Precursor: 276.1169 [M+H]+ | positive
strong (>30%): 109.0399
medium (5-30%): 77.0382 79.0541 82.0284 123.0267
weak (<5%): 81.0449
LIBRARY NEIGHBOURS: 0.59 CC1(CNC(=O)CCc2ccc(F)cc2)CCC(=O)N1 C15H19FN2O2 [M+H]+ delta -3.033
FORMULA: C14H17N3OS
FRAGMENTS: 123.0267 C7H7S+, 109.0399 C5H5N2O+, 81.0449 C4H5N2+, 79.0541 C6H7+, 77.0382 C6H5+
DIAGNOSTIC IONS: 77.0382 = phenyl
RDBE: 8
SMILES: C(CSc1ccc(C)cc1)NC(=O)c1cnn(C)c1
NAME: 1-methyl-N-{2-[(4-methylphenyl)sulfanyl]ethyl}-1H-pyrazole-4-carboxamide
INSTRUMENT: Bruker timsTOF Pro 2
COLLISION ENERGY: 60 eV
CCS: 165.3
